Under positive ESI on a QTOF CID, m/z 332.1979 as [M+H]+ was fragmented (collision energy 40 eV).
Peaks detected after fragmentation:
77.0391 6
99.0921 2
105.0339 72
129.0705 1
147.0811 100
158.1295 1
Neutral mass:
331.1896
Proposed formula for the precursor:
C18H26N3O3+
Note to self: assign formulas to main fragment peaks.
147.0811 C10H11O+; 105.0339 C7H5O+; 77.0391 C6H5+
Peak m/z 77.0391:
C6H5+
Which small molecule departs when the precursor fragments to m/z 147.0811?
C8H15N3O2
Key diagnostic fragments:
77.0391 = phenyl
From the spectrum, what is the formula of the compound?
C18H25N3O3
Number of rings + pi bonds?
8
Key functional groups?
amide; tertiary amine; benzene ring; piperazine
Structure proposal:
c1ccc(C2(C(=O)N3CCN(CC(=O)NC)CC3)CCCO2)cc1
